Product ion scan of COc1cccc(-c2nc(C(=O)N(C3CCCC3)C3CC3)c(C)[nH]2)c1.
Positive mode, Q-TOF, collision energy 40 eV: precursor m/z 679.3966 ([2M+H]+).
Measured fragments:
126.128 34 C8H16N+
215.082 91 C12H11N2O2+
272.140 13 C15H18N3O2+
340.202 100 C20H26N3O2+
CCS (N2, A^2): 256.0
